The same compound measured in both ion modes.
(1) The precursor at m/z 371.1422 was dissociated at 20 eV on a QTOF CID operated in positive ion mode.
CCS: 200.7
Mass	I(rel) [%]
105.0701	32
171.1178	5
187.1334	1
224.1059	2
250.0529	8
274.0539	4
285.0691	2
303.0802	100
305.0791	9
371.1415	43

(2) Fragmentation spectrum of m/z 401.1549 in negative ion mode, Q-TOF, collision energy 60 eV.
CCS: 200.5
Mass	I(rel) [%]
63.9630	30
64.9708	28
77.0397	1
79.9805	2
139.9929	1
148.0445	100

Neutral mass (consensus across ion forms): 402.1611 from 371.1422 as [M+H-CH3OH]+, 402.1622 from 401.1549 as [M-H]-
Question: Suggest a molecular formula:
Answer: C21H26N2O4S
Question: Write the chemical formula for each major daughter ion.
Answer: from the [M+H-CH3OH]+ precursor, 303.0802 C15H15N2O3S+, 274.0539 C14H12NO3S+, 250.0529 C12H12NO3S+, 105.0701 C8H9+
Question: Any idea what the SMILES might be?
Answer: O=C(NCc1cccc(COC)c1)c1cccc(S(=O)(=O)NC2CCCC2)c1
